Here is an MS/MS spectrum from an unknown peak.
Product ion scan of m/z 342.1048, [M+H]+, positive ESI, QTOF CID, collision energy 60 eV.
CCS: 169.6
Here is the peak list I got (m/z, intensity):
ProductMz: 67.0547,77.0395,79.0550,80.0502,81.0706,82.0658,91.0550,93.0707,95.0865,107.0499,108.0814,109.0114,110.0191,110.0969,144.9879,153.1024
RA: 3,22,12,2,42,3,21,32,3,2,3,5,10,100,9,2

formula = C15H20ClN3O2S
groups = amide; urea; pyrrolidine; thiophene; aryl chloride
smiles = NC(=O)C12CCCC1CN(C(=O)NCCc1ccc(Cl)s1)C2
